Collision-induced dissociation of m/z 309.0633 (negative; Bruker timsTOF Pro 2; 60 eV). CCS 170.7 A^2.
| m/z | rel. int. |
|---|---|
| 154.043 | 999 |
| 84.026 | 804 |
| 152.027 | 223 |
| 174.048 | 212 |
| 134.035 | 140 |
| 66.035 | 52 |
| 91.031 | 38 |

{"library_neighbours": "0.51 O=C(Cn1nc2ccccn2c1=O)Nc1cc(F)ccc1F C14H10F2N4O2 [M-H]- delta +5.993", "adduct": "[M-H]-", "neutral_mass": "310.0700", "formula": "C13H12F2N4OS", "fragments": "66.035 C4H4N-", "smiles": "s1nc(-c2ccccc2)nc1NC(=O)N1CCC(F)(F)C1", "name": "3,3-difluoro-N-(3-phenyl-1,2,4-thiadiazol-5-yl)pyrrolidine-1-carboxamide"}
